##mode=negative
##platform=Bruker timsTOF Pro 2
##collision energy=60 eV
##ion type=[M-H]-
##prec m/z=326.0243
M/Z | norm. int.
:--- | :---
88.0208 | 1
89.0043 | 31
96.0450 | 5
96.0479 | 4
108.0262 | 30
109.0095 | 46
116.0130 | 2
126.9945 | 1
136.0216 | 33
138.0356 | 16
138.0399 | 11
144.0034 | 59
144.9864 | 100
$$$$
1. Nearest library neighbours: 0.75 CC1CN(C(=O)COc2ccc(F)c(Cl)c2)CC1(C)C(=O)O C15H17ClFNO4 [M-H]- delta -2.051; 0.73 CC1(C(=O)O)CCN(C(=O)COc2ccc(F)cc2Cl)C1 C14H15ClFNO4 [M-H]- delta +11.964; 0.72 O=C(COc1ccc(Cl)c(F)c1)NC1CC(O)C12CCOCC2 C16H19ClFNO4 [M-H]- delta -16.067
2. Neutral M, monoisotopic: 327.0310
3. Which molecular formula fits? C14H11ClFNO5
4. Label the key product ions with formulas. 144.9864 C6H3ClFO-; 138.0356 C7H5FNO-; 136.0216 C7H3FNO-; 109.0095 C6H2FO-; 96.0450 C5H6NO-
5. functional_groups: carboxylic acid; amide; benzene ring; furan; aryl fluoride; aryl chloride
6. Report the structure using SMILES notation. O=C(COc1ccc(F)cc1Cl)NCc1ccc(C(=O)O)o1
7. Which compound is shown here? 5-{[2-(2-chloro-4-fluorophenoxy)acetamido]methyl}furan-2-carboxylic acid
